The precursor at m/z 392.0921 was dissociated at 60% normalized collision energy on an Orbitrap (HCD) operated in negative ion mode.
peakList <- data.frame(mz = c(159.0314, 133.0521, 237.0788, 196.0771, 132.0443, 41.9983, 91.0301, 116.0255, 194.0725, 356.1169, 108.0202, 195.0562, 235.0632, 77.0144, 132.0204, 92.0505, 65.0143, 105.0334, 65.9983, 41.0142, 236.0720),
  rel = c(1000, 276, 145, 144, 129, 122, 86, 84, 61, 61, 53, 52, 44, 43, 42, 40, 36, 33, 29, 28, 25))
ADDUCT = [M+Cl]-
NEUTRAL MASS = 357.1226
FORMULA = C20H15N5O2
PRECURSOR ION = C20H15ClN5O2-
RDBE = 16
SMILES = O=C(Nc1ccccc1)c1cccc(C(=O)Nc2ccc3nncn3c2)c1
